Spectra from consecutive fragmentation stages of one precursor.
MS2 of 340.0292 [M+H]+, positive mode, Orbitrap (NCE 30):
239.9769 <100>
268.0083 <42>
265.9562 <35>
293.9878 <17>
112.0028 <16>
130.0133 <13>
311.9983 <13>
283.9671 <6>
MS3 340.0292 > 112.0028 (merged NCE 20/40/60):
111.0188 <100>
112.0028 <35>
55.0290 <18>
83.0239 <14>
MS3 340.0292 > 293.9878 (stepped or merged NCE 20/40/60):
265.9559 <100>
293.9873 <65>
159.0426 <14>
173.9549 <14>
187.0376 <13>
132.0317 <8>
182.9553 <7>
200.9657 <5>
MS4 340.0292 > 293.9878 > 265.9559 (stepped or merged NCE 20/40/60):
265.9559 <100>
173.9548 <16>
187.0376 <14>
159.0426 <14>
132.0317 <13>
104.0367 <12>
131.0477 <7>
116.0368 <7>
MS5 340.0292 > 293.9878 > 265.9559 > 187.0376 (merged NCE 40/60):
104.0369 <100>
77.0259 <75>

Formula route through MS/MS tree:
C13H15BrN3O3+ -(C9H13BrN2)-> C4H2NO3+
C13H15BrN3O3+ -(C2H6O)-> C11H9BrN3O2+ -(C2H4)-> C9H5BrN3O2+
Assigned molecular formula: C13H14BrN3O3
In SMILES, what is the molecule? CCOc1nc(C(=O)N(CC)c2ccc(Br)cn2)co1
